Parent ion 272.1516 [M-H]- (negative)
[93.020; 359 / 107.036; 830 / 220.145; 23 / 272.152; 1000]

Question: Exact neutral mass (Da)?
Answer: 273.1590
Question: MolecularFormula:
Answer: C14H19N5O
Question: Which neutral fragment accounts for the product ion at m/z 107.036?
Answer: C10H15NO
Question: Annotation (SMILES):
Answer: N#Cc1ncn(CC(=O)NC2CC2C2CCCCC2)n1
Question: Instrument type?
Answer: Bruker timsTOF Pro 2
Question: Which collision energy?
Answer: 20 eV
Question: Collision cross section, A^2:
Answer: 181.4
